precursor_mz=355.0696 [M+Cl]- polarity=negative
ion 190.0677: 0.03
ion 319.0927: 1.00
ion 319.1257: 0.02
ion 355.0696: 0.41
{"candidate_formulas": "C13H18F2N2O3S (-1.3 ppm), C21H14F2O (-3.4 ppm), C15H19ClF2O3 (+3.5 ppm), C11H18ClFN6S (+4.9 ppm); 33 CHNOPSFCl formulas within 5 ppm", "formula": "C13H18F2N2O3S", "neutral_losses": "ClH (hydrogen chloride) to 319.0927", "rdbe": "5", "smiles": "COCc1ncc(C(=O)NCC2(O)CCC(F)(F)CC2)s1", "instrument": "Orbitrap ID-X", "collision_energy": "15% (normalized)"}
